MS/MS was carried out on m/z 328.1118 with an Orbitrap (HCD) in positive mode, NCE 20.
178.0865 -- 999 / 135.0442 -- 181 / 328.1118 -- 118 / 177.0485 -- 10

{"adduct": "[M+H]+", "neutral_mass": "327.1041", "formula": "C17H17N3O2S", "fragments": "178.0865 C10H12NO2+; 135.0442 C8H7O2+", "smiles": "COc1ccccc1C(=O)NCCn1ccc(-c2cccs2)n1"}
